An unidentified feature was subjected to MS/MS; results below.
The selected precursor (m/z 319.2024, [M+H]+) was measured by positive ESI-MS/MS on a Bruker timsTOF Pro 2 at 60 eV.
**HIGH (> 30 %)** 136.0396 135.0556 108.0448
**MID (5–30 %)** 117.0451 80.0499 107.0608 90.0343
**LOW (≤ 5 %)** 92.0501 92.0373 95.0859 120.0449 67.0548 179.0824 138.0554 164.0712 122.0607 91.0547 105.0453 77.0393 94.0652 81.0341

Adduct [M+H]+ -> M = 319.2024 - 1.0073 = 318.1951 Da
Within 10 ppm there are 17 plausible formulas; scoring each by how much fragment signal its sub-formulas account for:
C18H26N2O3 +2.5 ppm, 100%
C16H23FN6 -5.3 ppm, 32%
C12H27N6O2P +5.7 ppm, 33%
Top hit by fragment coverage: C18H26N2O3 [+2.5 ppm, RDBE 7]
Subformula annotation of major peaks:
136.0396 C7H6NO2+, loss of C11H21NO
135.0556 C7H7N2O+, loss of C11H20O2
117.0451 C7H5N2+, loss of C11H22O3
108.0448 C6H6NO+, loss of C12H21NO2
107.0608 C6H7N2+, loss of C12H20O3
95.0859 C7H11+, loss of C11H16N2O3
92.0501 C6H6N+, loss of C12H21NO3
90.0343 C6H4N+, loss of C12H23NO3
80.0499 C5H6N+, loss of C13H21NO3
Structural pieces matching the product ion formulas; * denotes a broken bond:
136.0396 *Oc1nc(C)ccc1C(*)=O
108.0448 *Oc1nc(C)ccc1*
95.0859 *CC1(*)CCCCC1
92.0501 *c1ccc(C)nc1*
Verdict: CCOc1nc(C)ccc1C(=O)N1CCOCC12CCCCC2 (formula C18H26N2O3).
